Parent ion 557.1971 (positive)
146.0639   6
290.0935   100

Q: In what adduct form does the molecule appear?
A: [2M+Na]+
Q: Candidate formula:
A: C12H17N3O2S
Q: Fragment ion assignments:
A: 290.0935 C12H17N3NaO2S+, 146.0639 C6H12NOS+
Q: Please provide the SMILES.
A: CC1CSCCN1C(=O)c1cc2n(n1)CCCO2
Q: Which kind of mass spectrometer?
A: Bruker timsTOF Pro 2
Q: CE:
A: 60 eV
Q: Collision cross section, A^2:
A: 236.5
